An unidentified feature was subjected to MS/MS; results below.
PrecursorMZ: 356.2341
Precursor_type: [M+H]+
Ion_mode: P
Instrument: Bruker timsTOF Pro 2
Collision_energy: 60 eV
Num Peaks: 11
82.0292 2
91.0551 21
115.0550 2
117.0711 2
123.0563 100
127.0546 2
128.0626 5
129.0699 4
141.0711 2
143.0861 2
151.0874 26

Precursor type [M+H]+; M(neutral) = 356.2341 - 1.0073 = 355.2268 Da.
How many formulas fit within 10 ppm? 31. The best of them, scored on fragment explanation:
C18H30FN3O3 -0.8 ppm, 93%
C19H34NO3P -2.3 ppm, 93%
C21H29N3O2 +2.4 ppm, 100%
C16H30ClN7 +4.8 ppm, 90%
C14H26FN9O +6.7 ppm, 98%
Coverage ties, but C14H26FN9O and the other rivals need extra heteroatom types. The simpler C21H29N3O2 is right (+2.4 ppm; RDBE 9).
Can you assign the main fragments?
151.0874 C8H11N2O+, loss of C13H19NO
129.0699 C10H9+, loss of C11H21N3O2
128.0626 C10H8+, loss of C11H22N3O2
123.0563 C6H7N2O+, loss of C15H23NO
91.0551 C7H7+, loss of C14H23N3O2; benzyl/tropylium
Annotated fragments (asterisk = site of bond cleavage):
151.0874 *C(=O)c1c(C)nn(CC)c1C
123.0563 *C(=O)c1c(C)nn(*)c1C
91.0551 *Cc1ccccc1
The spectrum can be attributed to [4-benzyl-1-(1-ethyl-3,5-dimethyl-1H-pyrazole-4-carbonyl)piperidin-4-yl]methanol, C21H29N3O2, CCn1nc(C)c(C(=O)N2CCC(CO)(Cc3ccccc3)CC2)c1C.
